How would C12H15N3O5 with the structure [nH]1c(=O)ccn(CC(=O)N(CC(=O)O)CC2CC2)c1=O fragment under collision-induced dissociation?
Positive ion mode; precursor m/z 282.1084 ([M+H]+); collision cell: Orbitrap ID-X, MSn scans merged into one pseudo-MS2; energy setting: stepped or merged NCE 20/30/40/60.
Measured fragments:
42.034 3
53.002 19
55.018 24
55.054 44
56.013 7
76.039 3
82.029 100
84.081 5
88.039 10
125.034 42
130.086 45
143.045 3
153.029 75
228.061 4
